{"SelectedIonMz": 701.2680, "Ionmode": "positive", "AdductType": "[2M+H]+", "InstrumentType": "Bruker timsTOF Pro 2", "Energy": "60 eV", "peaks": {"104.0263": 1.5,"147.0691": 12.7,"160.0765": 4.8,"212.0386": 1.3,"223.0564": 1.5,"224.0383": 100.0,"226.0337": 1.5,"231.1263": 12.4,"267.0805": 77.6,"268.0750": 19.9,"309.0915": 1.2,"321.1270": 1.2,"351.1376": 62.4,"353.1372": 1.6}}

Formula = C17H22N2O4S
Smiles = c1cc(S(=O)(=O)NC2CC2)ccc1C(=O)N1CCOCC1C1CC1
Name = N-cyclopropyl-4-(3-cyclopropylmorpholine-4-carbonyl)benzene-1-sulfonamide
